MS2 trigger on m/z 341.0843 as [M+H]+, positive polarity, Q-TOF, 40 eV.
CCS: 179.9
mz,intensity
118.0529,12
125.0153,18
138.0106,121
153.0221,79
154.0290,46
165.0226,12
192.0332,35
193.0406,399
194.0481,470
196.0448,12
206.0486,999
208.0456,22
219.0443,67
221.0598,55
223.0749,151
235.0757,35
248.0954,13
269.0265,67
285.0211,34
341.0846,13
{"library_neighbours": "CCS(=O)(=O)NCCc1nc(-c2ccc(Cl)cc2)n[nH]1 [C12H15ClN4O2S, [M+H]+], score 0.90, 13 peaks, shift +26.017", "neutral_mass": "340.0761", "formula": "C14H17ClN4O2S", "fragments": "269.0265 C10H10ClN4OS+, 223.0749 C10H12ClN4+, 219.0443 C10H8ClN4+, 206.0486 C10H9ClN3+, 194.0481 C9H9ClN3+", "rdbe": "8", "groups": "sulfonamide; benzene ring; aryl chloride", "smiles": "C=CCCS(=O)(=O)NCCc1nc(-c2ccc(Cl)cc2)n[nH]1"}
